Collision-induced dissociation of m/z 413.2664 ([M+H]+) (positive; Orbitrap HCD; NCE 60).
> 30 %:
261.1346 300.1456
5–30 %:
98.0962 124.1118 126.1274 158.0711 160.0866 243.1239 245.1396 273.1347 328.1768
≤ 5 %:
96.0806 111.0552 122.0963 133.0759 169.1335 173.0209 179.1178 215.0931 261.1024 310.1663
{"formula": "C22H32N6O2", "smiles": "Cc1cc(C)c2c(N3CCOCC3)nc(C(=O)NCCCN3CCCCC3)nc2n1"}
